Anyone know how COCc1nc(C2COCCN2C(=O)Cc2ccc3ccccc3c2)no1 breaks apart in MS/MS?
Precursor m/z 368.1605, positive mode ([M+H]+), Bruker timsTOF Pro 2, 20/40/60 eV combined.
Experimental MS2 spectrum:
(86.061,100.0) "C4H8NO+"; (115.055,10.5); (141.070,90.3) "C11H9+"; (200.104,18.8) "C8H14N3O3+"; (254.118,9.8) "C16H16NO2+"; (368.161,2.4) "C20H22N3O4+"
